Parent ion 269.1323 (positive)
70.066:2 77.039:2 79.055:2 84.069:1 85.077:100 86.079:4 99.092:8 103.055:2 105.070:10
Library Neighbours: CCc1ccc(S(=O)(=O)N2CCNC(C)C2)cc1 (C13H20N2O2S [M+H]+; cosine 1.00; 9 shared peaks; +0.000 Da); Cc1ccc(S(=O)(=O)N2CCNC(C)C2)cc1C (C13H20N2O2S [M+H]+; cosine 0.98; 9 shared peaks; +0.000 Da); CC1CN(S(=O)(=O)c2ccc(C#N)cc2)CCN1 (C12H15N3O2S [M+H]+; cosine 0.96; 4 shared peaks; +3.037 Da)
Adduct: [M+H]+
Neutral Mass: 268.1245
Formula: C13H20N2O2S
Fragments: 105.070 C8H9+; 99.092 C5H11N2+; 85.077 C4H9N2+
Rdbe: 5
Smiles: CCc1ccccc1S(=O)(=O)N1CCNCC1C
Instrument: Bruker timsTOF Pro 2
Collision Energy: 40 eV
Ccs: 161.2
